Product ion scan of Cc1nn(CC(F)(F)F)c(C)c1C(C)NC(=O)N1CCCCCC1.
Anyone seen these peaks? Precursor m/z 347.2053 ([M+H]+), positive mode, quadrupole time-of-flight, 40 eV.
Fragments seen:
- S 30-100%: 248.101, 205.095, 126.092
- M 5-30%: 179.080
- W 0-5%: 185.089, 169.134, 143.119, 98.097, 83.087
